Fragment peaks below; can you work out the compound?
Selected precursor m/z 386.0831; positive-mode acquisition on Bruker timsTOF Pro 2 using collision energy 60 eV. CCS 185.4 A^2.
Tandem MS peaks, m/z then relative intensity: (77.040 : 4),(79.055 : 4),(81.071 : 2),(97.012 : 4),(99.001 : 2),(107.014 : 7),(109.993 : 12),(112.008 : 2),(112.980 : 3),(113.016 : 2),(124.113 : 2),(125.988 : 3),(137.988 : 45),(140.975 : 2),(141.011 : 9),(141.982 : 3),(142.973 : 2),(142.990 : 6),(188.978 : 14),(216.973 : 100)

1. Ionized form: [M+H]+
2. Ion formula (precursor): C17H21ClNO5S+
3. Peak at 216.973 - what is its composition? C8H6ClO3S+
4. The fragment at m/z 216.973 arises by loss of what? C9H15NO2
5. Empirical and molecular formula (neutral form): C17H20ClNO5S
6. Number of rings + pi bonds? 8
7. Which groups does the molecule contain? carboxylic acid, amide, benzene ring, pyrrolidine, aryl chloride
8. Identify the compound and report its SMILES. CS(=O)(=O)c1ccc(Cl)c(C(=O)N2C(C(=O)O)CC3CCCCC32)c1
